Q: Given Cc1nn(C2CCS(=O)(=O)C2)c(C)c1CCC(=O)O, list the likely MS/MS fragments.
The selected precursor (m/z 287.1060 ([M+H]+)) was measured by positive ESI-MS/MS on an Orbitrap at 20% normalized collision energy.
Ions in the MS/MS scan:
# Big peaks [30-100%]
287.106 [C12H19N2O4S+]
# Mid-size peaks [5-30%]
169.097 [C8H13N2O2+]	227.085 [C10H15N2O2S+]
# Small peaks [0-5%]
119.016 [C4H7O2S+]
